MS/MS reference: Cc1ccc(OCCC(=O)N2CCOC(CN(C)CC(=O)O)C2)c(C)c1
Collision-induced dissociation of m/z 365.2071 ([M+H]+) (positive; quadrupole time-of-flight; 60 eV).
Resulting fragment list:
strong (>30%): 105.0722 [C8H9+] 135.0812 [C9H11O+]
medium (5-30%): 70.0673 [C4H8N+] 74.0608 [C3H8NO+] 79.0539 [C6H7+] 82.0656 [C5H8N+] 86.0597 [C4H8NO+] 98.0616 [C5H8NO+] 100.0774 [C5H10NO+] 102.0900 [C5H12NO+] 104.0638 [C8H8+] 128.0704 [C6H10NO2+]
weak (<5%): 114.1157 [C6H14N2+]
